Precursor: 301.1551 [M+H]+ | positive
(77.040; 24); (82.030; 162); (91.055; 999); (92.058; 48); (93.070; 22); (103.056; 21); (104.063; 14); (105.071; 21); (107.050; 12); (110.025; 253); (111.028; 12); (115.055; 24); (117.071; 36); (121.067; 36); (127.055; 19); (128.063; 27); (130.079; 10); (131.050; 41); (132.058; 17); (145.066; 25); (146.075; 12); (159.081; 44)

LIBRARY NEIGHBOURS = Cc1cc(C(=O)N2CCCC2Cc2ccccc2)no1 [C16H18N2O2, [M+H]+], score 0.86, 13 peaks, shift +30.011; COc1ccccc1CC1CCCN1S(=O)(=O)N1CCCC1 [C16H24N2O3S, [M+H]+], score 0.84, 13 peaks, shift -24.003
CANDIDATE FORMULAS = C17H20N2O3 (+1.4 ppm), C14H24ClF3O (+3.5 ppm), C11H21N6O2P (+4.9 ppm), C15H17FN6 (-6.8 ppm), C11H25ClN2O5 (+8.7 ppm); 33 CHNOPSFCl formulas within 10 ppm
FORMULA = C17H20N2O3
DIAGNOSTIC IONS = 91.055 = benzyl/tropylium; 77.040 = phenyl
RDBE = 9
SMILES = O(C)c1ccccc1CC1CCCN1C(=O)c1cc(C)no1
INSTRUMENT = Bruker timsTOF Pro 2
COLLISION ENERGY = 60 eV
CCS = 162.7
